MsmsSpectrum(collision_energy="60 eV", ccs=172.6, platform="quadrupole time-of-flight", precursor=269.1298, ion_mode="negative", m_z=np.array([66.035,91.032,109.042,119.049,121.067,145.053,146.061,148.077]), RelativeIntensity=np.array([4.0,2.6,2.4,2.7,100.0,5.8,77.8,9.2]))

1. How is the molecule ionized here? [M-H]-
2. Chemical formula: C16H18N2O2
3. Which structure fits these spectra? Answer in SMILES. Cc1cc(C)c2c(c1)C(NC(=O)c1ccc[nH]1)CCO2
